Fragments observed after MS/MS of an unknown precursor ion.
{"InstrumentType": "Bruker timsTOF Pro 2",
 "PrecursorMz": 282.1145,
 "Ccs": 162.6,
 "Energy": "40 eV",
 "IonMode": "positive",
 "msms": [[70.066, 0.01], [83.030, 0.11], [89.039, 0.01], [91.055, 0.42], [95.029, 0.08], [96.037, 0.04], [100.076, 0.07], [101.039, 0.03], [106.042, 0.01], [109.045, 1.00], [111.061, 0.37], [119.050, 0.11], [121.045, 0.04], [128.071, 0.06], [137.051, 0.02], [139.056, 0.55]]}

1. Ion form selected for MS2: [M+H]+
2. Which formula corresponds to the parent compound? C14H16FNO4
3. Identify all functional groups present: carboxylic acid; amide; benzene ring; aryl fluoride
4. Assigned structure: Cc1ccc(F)c(OCC(=O)N(CC(=O)O)C2CC2)c1
